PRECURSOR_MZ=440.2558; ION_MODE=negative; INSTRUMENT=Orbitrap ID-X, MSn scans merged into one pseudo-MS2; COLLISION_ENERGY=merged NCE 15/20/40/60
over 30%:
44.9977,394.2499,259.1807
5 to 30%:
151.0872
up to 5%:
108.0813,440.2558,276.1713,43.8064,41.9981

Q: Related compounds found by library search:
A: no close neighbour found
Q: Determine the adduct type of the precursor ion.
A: [M+HCOO]-
Q: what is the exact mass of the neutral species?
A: 395.2573
Q: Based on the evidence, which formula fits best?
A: C24H33N3O2
Q: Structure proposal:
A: CCc1ccc(CNC(=O)CC2CCN(C(=O)c3[nH]c(C)c(C)c3C)CC2)cc1
